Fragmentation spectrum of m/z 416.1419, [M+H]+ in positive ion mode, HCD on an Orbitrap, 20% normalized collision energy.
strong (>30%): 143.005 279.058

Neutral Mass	415.1350
Candidate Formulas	C23H23ClFNO3 (-1.0 ppm), C18H20F3N3O5 (-2.1 ppm), C10H22ClF4N7O4 (-2.8 ppm); 89 CHNOPSFCl formulas within 5 ppm
Formula	C23H23ClFNO3
Groups	alcohol; methoxy; secondary amine; benzene ring; aryl fluoride; aryl chloride
Smiles	COc1cc(CNCC(O)c2ccccc2)ccc1OCc1c(F)cccc1Cl
